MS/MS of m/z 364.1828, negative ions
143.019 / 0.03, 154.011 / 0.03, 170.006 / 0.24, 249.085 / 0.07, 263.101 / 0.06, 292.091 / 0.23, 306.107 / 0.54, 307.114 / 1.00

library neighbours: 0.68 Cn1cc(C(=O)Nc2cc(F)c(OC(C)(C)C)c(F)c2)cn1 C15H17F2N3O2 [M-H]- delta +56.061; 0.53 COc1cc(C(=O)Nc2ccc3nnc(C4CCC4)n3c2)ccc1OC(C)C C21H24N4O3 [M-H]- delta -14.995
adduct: [M-H]-
neutral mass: 365.1915
formula: C19H25F2N3O2
precursor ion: C19H24F2N3O2-
fragments: 307.114 C15H15F2N3O2-, 306.107 C15H14F2N3O2-, 292.091 C14H12F2N3O2-, 263.101 C14H13F2N2O-, 170.006 C7H2F2NO2-
smiles: c1(C(C)(C)C)nn(C)cc1C(=O)Nc1cc(F)c(OC(C)(C)C)c(F)c1
instrument: Bruker timsTOF Pro 2
collision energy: 40 eV
ccs: 197.9
